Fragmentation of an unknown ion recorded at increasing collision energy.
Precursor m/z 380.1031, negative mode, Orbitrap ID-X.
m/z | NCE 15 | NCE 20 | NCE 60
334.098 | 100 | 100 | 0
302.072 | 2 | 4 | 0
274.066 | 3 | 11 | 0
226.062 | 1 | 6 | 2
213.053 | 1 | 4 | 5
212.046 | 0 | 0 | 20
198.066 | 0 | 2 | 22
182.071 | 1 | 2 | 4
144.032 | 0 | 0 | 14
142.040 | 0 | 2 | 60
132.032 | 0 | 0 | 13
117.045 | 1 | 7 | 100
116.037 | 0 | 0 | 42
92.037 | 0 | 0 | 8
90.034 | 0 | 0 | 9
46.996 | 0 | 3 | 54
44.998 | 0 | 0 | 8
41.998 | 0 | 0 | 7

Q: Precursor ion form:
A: [M+HCOO]-
Q: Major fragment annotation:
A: 334.098 C14H16N5O3S-; 46.996 CH3S-
Q: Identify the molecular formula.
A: C14H17N5O3S
Q: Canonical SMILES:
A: COC(=O)C(CCSC)NC(=O)c1ccc(-n2cnnn2)cc1
